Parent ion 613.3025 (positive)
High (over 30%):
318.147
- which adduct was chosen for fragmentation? [2M+Na]+
- Anyone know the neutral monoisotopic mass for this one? 295.1572
- Which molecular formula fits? C19H21NO2
- What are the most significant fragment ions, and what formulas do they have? 318.147 C19H21NNaO2+
- Connectivity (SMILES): c12c(C)cc(C)cc1N(C(=O)Cc1ccc(O)cc1)CCC2
- Instrument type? Bruker timsTOF Pro 2
- Energy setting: 60 eV
- CCS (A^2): 240.5
